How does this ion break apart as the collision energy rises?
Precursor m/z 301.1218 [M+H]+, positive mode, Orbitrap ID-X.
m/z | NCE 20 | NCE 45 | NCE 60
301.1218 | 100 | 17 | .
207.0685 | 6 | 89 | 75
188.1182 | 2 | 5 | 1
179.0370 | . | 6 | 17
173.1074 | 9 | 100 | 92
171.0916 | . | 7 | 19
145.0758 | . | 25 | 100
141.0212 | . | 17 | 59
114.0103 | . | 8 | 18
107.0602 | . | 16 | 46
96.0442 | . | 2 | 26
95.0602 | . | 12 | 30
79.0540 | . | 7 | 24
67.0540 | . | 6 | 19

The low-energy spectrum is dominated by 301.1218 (C16H18ClN4+), the high-energy spectrum by 145.0758 (C9H9N2+).
1. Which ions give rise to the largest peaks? 207.0685 C11H12ClN2+, 179.0370 C9H8ClN2+, 173.1074 C11H13N2+, 171.0916 C11H11N2+, 145.0758 C9H9N2+, 141.0212 C6H6ClN2+, 114.0103 C5H5ClN+, 107.0602 C6H7N2+
2. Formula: C16H17ClN4
3. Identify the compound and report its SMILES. Clc1cnccc1N1CCC2CN(c3ccccn3)CC21
